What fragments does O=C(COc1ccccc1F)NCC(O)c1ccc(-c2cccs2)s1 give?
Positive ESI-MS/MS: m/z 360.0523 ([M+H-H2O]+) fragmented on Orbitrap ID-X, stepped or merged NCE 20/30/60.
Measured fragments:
**over 30%** 360.052 [C18H15FNO2S2+]	220.025 [C11H10NS2+]	97.045 [C6H6F+]	190.998 [C10H7S2+]	125.039 [C7H6FO+]	249.028 [C12H11NOS2+]	208.025 [C10H10NS2+]
**5 to 30%** 193.014 [C10H9S2+]
